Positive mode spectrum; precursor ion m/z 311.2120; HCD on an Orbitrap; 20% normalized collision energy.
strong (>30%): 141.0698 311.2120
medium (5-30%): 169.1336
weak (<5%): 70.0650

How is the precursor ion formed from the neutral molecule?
[M+H]+
Which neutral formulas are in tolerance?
C12H28ClFN6 (-0.2 ppm), C20H26N2O (+0.7 ppm), C10H24F2N8O (+2.0 ppm), C17H27FN2O2 (-3.0 ppm), C18H31O2P (-4.7 ppm); 7 CHNOPSFCl formulas within 5 ppm
What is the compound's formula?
C20H26N2O
Structurally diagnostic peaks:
70.0650 = pyrrolinium (proline/pyrrolidine immonium)
Notes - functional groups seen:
amide, tertiary amine, benzene ring, pyrrolidine
Proposed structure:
CC(C)(C)NC(=O)C1CCN(Cc2cccc3ccccc23)C1
